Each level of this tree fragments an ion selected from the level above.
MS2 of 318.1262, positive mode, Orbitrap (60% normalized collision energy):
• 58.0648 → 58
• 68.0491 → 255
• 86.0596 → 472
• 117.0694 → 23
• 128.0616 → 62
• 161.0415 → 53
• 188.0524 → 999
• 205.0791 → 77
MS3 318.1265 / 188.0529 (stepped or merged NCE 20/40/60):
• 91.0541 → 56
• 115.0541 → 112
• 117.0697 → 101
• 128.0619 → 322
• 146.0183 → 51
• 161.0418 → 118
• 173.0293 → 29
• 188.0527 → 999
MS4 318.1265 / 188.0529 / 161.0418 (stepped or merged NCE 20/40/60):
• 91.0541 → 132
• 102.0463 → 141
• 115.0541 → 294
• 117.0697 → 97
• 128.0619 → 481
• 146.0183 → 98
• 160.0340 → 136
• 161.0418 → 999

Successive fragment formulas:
C16H20N3O2S+, minus C5H10N2O2 gives C11H10NS+, minus CHN gives C10H9S+
{"adduct": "[M+H]+", "formula": "C16H19N3O2S", "smiles": "Cc1ncsc1-c1ccc(CNC(=O)C2CC(O)CN2)cc1"}
